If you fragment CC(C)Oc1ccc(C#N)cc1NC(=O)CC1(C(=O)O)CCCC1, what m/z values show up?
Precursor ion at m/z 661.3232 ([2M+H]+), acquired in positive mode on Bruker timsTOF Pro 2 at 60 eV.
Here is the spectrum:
m/e	Relative intensity	label
135.0553	68	C7H7N2O+
161.0365	21	C8H5N2O2+
177.1025	23	C10H13N2O+
243.1130	100	C14H15N2O2+
271.1062	65	C15H15N2O3+
